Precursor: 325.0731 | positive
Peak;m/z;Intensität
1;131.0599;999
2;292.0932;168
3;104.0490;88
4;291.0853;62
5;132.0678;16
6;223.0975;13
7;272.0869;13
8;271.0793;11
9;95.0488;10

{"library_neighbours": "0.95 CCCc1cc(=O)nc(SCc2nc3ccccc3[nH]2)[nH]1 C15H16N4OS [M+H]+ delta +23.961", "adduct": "[M+H]+", "formula": "C14H11F3N4S", "fragments": "131.0599 C8H7N2+", "smiles": "c1(CSc2nc(C)cc(C(F)(F)F)n2)nc2ccccc2[nH]1", "instrument": "Orbitrap ID-X", "collision_energy": "NCE 60%"}
